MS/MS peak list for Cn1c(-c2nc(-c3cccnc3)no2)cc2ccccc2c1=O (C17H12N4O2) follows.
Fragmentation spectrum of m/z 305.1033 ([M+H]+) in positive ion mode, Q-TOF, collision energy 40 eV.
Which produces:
HIGH [> 30 %]: 105.0451 / 121.0400 / 158.0603 [C10H8NO+]
MID [5–30 %]: 89.0391 / 131.0498 / 201.0663 / 219.0797 / 235.0847 / 262.0948 / 305.1034 [C17H13N4O2+]
LOW [≤ 5 %]: 78.0343 [C5H4N+] / 79.0418 [C5H5N+] / 103.0545 / 116.0498 [C8H6N+] / 144.0444 [C9H6NO+] / 185.0710 / 205.0763 / 207.0905 / 247.0740
